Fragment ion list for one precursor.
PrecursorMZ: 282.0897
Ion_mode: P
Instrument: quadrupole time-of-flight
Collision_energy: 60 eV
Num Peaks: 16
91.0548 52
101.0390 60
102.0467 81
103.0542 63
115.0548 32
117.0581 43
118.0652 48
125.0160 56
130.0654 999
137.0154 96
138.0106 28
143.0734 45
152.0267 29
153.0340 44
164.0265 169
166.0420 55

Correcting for [M+H]+, the parent compound comes out at 282.0897 - 1.0073 = 281.0824 Da.
formula_candidates=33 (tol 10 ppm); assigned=C14H16ClNO3; error=+2.0 ppm; rdbe=7
Subformula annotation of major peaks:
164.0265 C9H7ClN+, loss of C5H10O3
137.0154 C8H6Cl+, loss of C6H11NO3
130.0654 C9H8N+, loss of C5H9ClO3
125.0160 C7H6Cl+, loss of C7H11NO3; chlorobenzyl
103.0542 C8H7+, loss of C6H10ClNO3
102.0467 C8H6+, loss of C6H11ClNO3
101.0390 C8H5+, loss of C6H12ClNO3
What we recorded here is 3-[2-(4-chlorophenyl)morpholin-4-yl]oxolan-2-one, with formula C14H16ClNO3 and SMILES c1cc(C2CN(C3CCOC3=O)CCO2)ccc1Cl.
